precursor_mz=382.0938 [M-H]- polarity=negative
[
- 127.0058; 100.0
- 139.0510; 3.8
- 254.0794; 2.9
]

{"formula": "C18H17ClF3N3O", "fragments": "127.0058 C5H4ClN2-", "smiles": "Cc1ncc(Cl)c(C(=O)NC2CCCC2c2ccccc2C(F)(F)F)n1", "instrument": "Bruker timsTOF Pro 2", "collision_energy": "40 eV", "ccs": "183.7"}
